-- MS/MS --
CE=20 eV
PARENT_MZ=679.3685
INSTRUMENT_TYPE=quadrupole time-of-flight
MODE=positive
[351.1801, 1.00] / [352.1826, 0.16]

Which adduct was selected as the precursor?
[2M+Na]+
Mass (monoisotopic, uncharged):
328.1899
Based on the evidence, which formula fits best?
C18H24N4O2
Any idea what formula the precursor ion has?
C36H48N8NaO4+
Annotate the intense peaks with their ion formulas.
351.1801 C18H24N4NaO2+
